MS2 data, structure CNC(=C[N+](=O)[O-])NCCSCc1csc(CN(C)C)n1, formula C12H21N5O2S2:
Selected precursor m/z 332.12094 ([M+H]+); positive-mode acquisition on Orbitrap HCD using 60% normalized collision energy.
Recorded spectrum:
<peaks>
42.03364 42 C2H4N+;
44.04928 72 C2H6N+;
56.04919 249 C3H6N+;
58.06481 1000 C3H8N+;
70.06478 45 C4H8N+;
72.08035 455;
90.03677 22 C3H8NS+;
95.05996 21 C5H7N2+;
111.01327 84 C5H5NS+;
113.02896 75 C5H7NS+;
116.01610 24;
131.06333 199 C5H11N2S+;
139.03199 59 C6H7N2S+;
154.05542 40 C7H10N2S+
</peaks>
